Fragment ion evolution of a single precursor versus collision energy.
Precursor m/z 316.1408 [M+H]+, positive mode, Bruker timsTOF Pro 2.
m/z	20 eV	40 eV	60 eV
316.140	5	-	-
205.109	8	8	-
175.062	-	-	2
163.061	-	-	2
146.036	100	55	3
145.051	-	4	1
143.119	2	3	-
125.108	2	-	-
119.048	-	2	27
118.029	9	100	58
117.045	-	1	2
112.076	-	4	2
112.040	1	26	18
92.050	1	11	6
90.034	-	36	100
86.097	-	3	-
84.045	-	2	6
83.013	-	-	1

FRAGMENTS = 146.036 C7H4N3O+, 112.040 C5H6NO2+, 92.050 C6H6N+
FORMULA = C15H17N5O3
SMILES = CCCN(C(=O)c1ccc2[nH]nnc2c1)C1CC(=O)N(C)C1=O
NAME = N-(1-methyl-2,5-dioxopyrrolidin-3-yl)-N-propyl-1H-1,2,3-benzotriazole-5-carboxamide
